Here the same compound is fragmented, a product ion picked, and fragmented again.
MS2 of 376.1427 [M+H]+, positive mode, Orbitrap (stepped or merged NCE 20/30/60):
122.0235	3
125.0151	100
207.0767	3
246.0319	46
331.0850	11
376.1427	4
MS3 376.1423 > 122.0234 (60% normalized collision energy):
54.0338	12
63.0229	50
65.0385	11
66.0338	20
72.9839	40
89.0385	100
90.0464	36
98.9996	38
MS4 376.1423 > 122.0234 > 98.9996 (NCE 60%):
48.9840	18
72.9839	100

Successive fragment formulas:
C19H23ClN3O3+ -(C13H19ClN2O)-> C6H4NO2+
Formula: C19H22ClN3O3
Smiles: CCN(CC(=O)N(C)C)C(=O)c1ccc(=O)n(Cc2ccccc2Cl)c1
